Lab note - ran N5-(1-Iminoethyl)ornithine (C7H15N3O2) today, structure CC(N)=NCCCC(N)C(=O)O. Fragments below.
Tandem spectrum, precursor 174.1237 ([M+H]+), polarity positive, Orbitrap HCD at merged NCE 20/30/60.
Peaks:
42.034  6 = C2H4N+, 59.060  23 = C2H7N2+, 70.065  100 = C4H8N+, 71.049  2 = C4H7O+, 72.081  2 = C4H10N+, 116.070  43 = C5H10NO2+,
129.102  5 = C6H13N2O+, 174.124  24 = C7H16N3O2+
